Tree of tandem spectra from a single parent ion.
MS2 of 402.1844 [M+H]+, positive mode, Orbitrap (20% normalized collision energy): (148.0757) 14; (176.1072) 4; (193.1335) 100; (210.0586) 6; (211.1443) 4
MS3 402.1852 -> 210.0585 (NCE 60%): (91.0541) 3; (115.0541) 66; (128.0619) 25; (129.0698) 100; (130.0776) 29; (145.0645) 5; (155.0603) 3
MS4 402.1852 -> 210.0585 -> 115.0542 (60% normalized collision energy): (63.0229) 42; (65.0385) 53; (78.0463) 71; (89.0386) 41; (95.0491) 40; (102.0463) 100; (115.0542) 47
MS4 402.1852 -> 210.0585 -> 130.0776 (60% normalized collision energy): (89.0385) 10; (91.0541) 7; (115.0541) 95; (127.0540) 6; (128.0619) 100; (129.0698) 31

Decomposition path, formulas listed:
C21H28N3O3S+ -(C11H16N2O)-> C10H12NO2S+ -(CH5NO2S)-> C9H7+
C21H28N3O3S+ -(C11H16N2O)-> C10H12NO2S+ -(H2NO2S)-> C10H10+
formula	C21H27N3O3S
smiles	CN(C)C(=O)c1cccc(CCNC2CCCc3ccc(S(N)(=O)=O)cc32)c1
